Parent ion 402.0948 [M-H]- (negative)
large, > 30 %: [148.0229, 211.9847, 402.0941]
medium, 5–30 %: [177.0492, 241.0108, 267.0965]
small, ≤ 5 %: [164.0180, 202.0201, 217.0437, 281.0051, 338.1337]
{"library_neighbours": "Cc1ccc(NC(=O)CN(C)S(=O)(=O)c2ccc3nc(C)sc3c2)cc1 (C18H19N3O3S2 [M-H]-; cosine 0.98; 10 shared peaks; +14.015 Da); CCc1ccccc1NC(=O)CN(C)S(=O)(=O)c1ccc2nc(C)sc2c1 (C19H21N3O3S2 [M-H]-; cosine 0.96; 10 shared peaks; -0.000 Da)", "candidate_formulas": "C19H21N3O3S2 (-0.9 ppm), C16H19F2N3O5S (+1.8 ppm), C13H26ClN3O5S2 (+4.6 ppm), C16H23Cl2N5OS (+5.1 ppm); 174 CHNOPSFCl formulas within 10 ppm", "formula": "C19H21N3O3S2", "smiles": "Cc1ccc(C)c(NC(=O)CN(C)S(=O)(=O)c2ccc3nc(C)sc3c2)c1", "instrument": "Bruker timsTOF Pro 2", "collision_energy": "20/40/60 eV combined", "ccs": "201.0"}
